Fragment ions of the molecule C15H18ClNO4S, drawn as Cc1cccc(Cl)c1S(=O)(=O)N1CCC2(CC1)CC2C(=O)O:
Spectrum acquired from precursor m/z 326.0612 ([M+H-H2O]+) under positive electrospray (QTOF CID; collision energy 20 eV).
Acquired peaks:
# m/z, Intensity, assignment
77.0372, 0.075, C6H5+
79.0554, 0.108, C6H7+
93.0697, 0.311, C7H9+
108.0806, 0.191, C7H10N+
109.0640, 0.147, C7H9O+
109.0882, 0.173, C7H11N+
125.0157, 0.921, C7H6Cl+
136.0764, 0.158, C8H10NO+
137.0840, 1.000, C8H11NO+
153.0193, 0.180, 
188.9774, 0.976, C7H6ClO2S+
218.0046, 0.319, C8H9ClNO2S+
298.0685, 0.097, 
326.0608, 0.077, C15H17ClNO3S+
CCS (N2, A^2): 164.4
